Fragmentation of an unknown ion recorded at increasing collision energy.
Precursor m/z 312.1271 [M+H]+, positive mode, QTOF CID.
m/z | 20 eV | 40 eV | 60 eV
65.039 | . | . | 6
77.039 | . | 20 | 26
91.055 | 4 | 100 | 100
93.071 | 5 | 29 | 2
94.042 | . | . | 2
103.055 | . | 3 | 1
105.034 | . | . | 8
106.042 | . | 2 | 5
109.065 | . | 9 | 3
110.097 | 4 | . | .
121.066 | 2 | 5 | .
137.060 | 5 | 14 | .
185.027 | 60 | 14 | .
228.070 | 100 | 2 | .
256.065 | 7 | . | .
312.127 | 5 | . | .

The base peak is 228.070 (C10H14NO3S+) when the collision energy is low and 91.055 (C7H7+) when it is high.
{"fragments": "228.070 C10H14NO3S+, 185.027 C8H9O3S+, 93.071 C7H9+, 91.055 C7H7+, 77.039 C6H5+", "formula": "C15H21NO4S", "smiles": "COc1ccc(C)cc1S(=O)(=O)N1CCOCC1C1CC1", "name": "3-cyclopropyl-4-(2-methoxy-5-methylbenzenesulfonyl)morpholine"}
